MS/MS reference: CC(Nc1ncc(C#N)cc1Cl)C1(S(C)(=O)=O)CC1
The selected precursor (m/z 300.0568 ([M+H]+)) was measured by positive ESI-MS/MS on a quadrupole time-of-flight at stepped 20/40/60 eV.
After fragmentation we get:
strong (>30%): 81.0014 [CH5O2S+] 147.0483 [C6H11O2S+] 85.0657 154.0174 [C6H5ClN3+] 300.0578 [C12H15ClN3O2S+]
medium (5-30%): 67.0552 [C5H7+] 118.0411
weak (<5%): 65.0393 [C5H5+]
